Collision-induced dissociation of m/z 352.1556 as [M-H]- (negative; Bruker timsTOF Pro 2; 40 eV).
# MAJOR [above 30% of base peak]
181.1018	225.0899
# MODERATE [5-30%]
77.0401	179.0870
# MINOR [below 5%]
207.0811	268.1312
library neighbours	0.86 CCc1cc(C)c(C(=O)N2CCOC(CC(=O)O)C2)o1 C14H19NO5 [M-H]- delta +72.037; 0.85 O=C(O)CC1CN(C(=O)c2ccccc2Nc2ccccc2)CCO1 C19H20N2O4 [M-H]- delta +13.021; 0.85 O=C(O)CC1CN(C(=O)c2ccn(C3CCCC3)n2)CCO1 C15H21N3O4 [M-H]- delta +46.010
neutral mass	353.1627
formula	C21H23NO4
fragments	181.1018 C14H13-; 179.0870 C14H11-; 77.0401 C6H5-
rdbe	11
groups	carboxylic acid, amide, benzene ring, morpholine
smiles	O=C(O)CC1CN(C(=O)c2ccccc2CCc2ccccc2)CCO1
